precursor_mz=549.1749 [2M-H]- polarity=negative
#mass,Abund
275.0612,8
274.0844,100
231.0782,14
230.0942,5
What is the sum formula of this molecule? C13H13N3O4
Precursor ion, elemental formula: C26H25N6O8-
In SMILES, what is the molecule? O=C(Nc1cccc(-c2noc(=O)[nH]2)c1)C1CCCO1
Instrument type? Bruker timsTOF Pro 2
Collision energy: 20/40/60 eV combined
CCS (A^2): 226.9
